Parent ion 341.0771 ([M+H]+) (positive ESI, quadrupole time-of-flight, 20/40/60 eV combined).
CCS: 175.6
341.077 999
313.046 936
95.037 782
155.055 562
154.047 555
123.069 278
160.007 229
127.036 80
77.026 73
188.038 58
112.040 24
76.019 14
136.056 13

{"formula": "C15H14F2N2O3S", "precursor_ion": "C15H15F2N2O3S+", "fragments": "313.046 C13H11F2N2O3S+; 160.007 C5H6NO3S+; 154.047 C8H6F2N+; 127.036 C7H5F2+; 77.026 C5H3N+", "rdbe": "9", "groups": "aniline nitrogen; sulfonamide; benzene ring; pyridine; aryl fluoride", "smiles": "CCOc1ccc(S(=O)(=O)N2CCc3c(F)cc(F)cc32)cn1", "name": "1-[(6-ethoxypyridin-3-yl)sulfonyl]-4,6-difluoro-2,3-dihydro-1H-indole"}
